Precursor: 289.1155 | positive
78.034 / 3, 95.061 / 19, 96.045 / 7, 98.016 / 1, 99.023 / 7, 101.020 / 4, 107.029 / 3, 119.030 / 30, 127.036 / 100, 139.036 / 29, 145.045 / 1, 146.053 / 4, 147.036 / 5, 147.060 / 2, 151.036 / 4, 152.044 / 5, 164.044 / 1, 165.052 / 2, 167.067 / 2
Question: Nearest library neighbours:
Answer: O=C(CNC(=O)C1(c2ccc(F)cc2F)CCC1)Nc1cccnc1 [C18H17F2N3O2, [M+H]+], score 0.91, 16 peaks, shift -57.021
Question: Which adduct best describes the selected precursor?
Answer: [M+H]+
Question: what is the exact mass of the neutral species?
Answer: 288.1074
Question: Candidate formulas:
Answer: C16H14F2N2O (+2.8 ppm), C8H13FN8O3 (-4.3 ppm), C12H21N2O2PS (+7.2 ppm); 35 CHNOPSFCl formulas within 10 ppm
Question: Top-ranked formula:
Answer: C16H14F2N2O
Question: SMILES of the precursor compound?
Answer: O=C(Nc1ccncc1)C1(c2ccc(F)cc2F)CCC1
Question: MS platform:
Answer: Bruker timsTOF Pro 2
Question: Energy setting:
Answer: 60 eV
Question: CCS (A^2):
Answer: 167.6
